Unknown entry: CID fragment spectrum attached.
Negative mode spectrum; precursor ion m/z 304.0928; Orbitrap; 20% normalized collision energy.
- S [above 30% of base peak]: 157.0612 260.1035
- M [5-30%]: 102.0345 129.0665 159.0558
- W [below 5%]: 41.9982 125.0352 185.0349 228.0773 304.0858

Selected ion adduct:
[M-H]-
How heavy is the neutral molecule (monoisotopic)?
305.1012
What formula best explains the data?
C14H15N3O5
How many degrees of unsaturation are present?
9
What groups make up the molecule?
carboxylic acid, amide, methoxy, benzene ring
Any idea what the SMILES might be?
COCCNC(=O)Cn1nc(C(=O)O)c2ccccc2c1=O
